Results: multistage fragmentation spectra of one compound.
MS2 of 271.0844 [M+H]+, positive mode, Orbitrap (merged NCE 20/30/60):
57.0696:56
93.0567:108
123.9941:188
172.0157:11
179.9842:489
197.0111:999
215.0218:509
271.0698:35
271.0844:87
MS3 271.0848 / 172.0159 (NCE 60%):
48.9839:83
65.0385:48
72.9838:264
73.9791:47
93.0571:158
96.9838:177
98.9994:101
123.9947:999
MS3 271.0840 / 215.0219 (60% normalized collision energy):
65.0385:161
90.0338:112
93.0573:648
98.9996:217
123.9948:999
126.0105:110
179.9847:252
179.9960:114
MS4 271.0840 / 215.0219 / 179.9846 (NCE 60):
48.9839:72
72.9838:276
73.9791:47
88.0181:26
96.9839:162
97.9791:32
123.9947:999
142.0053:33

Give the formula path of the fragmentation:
C12H16ClN2O3+, minus C5H9NO gives C7H7ClNO2+
C12H16ClN2O3+, minus C4H8 gives C8H8ClN2O3+, minus H5NO gives C8H3ClNO2+
FORMULA	C12H15ClN2O3
SMILES	CC(C)(C)NC(=O)Nc1ccc(Cl)c(C(=O)O)c1
